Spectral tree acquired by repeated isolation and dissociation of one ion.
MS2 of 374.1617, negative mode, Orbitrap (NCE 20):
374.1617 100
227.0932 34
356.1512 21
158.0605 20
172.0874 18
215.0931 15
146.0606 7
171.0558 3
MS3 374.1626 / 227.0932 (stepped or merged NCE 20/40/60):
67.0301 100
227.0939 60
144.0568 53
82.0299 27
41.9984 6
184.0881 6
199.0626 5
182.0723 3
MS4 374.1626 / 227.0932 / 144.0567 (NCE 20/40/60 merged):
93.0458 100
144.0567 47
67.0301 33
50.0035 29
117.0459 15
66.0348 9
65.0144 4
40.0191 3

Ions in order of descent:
C21H20N5O2-, minus C9H9NO gives C12H11N4O-, minus C4H5NO gives C8H6N3-
1. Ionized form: [M-H]-
2. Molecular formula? C21H21N5O2
3. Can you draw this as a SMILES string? O=C(CCC1Cc2ccccc2NC1=O)NCc1ccc(-n2ccnc2)nc1
